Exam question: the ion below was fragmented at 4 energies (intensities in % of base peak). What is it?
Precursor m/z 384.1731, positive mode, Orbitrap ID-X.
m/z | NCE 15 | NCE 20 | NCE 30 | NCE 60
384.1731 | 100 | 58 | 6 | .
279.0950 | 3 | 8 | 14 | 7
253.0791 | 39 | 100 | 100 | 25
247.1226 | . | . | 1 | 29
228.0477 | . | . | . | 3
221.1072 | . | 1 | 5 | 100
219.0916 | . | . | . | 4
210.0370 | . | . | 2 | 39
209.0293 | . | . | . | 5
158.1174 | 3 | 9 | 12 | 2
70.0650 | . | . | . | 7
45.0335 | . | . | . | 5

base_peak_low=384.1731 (C21H26N3O2S+); base_peak_high=221.1072 (C15H13N2+)
{"adduct": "[M+H]+", "fragments": "279.0950 C17H15N2S+, 253.0791 C15H13N2S+, 247.1226 C17H15N2+, 221.1072 C15H13N2+, 210.0370 C13H8NS+, 158.1174 C8H16NO2+", "formula": "C21H25N3O2S", "class": "Organoheterocyclic compounds > Benzothiazepines > Dibenzothiazepines", "smiles": "c12ccccc1C(N1CCN(CCOCCO)CC1)=Nc1ccccc1S2", "name": "quetiapine"}
